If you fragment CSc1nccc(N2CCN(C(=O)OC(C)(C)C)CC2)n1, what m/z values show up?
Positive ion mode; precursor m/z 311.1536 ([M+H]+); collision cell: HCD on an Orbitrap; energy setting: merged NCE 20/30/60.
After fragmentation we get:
70.065:27 122.071:40 163.097:21 168.059:450 194.074:72 211.101:465 255.091:999 311.154:158
